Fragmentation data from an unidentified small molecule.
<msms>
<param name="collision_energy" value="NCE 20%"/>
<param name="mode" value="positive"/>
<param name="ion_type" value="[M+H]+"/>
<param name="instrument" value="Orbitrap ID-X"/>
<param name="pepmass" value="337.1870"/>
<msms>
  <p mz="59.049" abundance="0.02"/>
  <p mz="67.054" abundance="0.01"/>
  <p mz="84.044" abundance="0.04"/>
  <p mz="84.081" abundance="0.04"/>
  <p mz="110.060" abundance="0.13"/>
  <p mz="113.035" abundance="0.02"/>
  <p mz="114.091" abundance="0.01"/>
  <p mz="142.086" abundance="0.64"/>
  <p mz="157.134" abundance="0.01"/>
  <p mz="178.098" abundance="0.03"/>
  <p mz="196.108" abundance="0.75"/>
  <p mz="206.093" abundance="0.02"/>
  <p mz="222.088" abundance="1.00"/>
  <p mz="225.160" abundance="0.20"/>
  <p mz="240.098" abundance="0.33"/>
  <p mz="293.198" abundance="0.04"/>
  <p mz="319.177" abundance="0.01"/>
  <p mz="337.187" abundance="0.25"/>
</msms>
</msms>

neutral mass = 336.1798
precursor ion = C16H25N4O4+
fragments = 293.198 C15H25N4O2+, 225.160 C12H21N2O2+, 222.088 C10H12N3O3+, 196.108 C9H14N3O2+, 142.086 C7H12NO2+, 110.060 C6H8NO+, 84.081 C5H10N+, 84.044 C4H6NO+
neutral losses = CO2 (carbon dioxide) to 293.198
diagnostic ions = 84.081 = tetrahydropyridinium (piperidine type)
formula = C16H24N4O4
rdbe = 7
groups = carboxylic acid, urea, piperidine, morpholine, pyrazole
smiles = CC1CN(C(=O)N2CCC(n3ccc(C(=O)O)n3)CC2)CC(C)O1
